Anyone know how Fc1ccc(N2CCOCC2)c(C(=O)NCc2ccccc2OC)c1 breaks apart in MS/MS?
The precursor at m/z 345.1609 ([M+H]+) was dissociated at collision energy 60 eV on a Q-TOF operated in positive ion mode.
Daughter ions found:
peak	m/z	intensité
1	91.0546	100
2	95.0298	25
3	109.0453	29
4	123.0245	19
5	135.0486	57
6	150.0719	19
7	162.0719	21
8	178.0672	20
CCS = 180.7
